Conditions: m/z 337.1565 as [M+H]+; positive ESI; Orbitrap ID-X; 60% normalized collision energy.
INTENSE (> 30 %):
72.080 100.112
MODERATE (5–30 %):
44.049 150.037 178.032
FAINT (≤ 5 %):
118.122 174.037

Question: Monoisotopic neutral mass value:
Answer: 336.1508
Question: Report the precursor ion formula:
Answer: C17H25N2O3S+
Question: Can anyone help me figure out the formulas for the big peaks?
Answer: 178.032 C9H8NOS+; 150.037 C8H8NS+; 100.112 C6H14N+; 72.080 C4H10N+; 44.049 C2H6N+
Question: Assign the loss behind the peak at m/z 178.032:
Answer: C8H17NO2
Question: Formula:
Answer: C17H24N2O3S
Question: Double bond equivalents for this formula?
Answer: 7
Question: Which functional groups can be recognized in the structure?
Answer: ester; lactam; tertiary amine; thioether; benzene ring
Question: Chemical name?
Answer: 2-(diethylamino)ethyl (2-methyl-3-oxo-3,4-dihydro-2H-1,4-benzothiazin-2-yl)acetate
Question: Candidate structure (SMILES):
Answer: CCN(CC)CCOC(=O)CC1(C)Sc2ccccc2NC1=O
